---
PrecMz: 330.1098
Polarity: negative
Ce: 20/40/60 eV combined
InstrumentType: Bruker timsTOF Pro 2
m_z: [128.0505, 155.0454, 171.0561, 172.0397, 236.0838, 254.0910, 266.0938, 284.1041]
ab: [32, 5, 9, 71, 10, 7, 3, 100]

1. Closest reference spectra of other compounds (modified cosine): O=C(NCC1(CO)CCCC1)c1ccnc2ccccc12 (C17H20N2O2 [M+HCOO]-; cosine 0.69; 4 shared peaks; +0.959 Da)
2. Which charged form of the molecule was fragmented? [M+HCOO]-
3. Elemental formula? C15H15N3O3
4. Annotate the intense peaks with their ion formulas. 284.1041 C15H14N3O3-; 236.0838 C14H10N3O-; 128.0505 C9H6N-
5. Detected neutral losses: CH2O2 (formic acid from the adduct) to 284.1041
6. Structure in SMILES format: c1cc(C(=O)N2CCOCC2C(N)=O)cc2cccnc12
